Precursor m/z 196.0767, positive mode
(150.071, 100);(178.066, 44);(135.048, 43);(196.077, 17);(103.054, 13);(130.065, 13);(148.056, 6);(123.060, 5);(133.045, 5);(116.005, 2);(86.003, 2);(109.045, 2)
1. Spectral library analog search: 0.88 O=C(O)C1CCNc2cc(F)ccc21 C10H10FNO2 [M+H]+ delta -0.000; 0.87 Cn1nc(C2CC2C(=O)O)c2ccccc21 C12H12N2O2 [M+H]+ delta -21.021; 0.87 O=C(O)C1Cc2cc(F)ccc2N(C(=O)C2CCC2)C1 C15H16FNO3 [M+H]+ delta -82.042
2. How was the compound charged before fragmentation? [M+H]+
3. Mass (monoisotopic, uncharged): 195.0696
4. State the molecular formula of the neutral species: C10H10FNO2
5. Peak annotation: 178.066 C10H9FNO+, 150.071 C9H9FN+, 135.048 C8H6FN+
6. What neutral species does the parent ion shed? H2O (water) to 178.066; CH2O2 (formic acid (or H2O + CO)) to 150.071
7. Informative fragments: 109.045 = fluorobenzyl
8. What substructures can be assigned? carboxylic acid; aniline nitrogen; benzene ring; aryl fluoride
9. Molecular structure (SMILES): O=C(O)C1CNc2ccc(F)cc2C1
10. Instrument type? Orbitrap ID-X
11. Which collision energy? stepped or merged NCE 20/30/60
